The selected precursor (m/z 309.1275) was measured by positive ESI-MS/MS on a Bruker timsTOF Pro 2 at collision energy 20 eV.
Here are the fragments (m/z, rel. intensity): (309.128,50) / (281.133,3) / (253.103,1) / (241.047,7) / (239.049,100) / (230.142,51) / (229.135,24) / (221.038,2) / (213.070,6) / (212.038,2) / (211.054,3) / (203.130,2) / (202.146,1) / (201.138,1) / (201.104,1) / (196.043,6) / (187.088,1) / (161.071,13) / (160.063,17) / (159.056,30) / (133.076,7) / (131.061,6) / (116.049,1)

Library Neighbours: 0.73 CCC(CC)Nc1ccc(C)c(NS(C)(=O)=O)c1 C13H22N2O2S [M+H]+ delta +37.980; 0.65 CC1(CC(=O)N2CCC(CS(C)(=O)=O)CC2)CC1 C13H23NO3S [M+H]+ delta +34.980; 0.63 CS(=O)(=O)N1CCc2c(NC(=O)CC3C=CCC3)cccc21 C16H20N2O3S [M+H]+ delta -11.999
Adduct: [M+H]+
Formula: C15H20N2O3S
Groups: amide; aniline nitrogen; sulfonamide; benzene ring
Smiles: CC(C(=O)Nc1cccc2c1CCN2S(C)(=O)=O)C1CC1
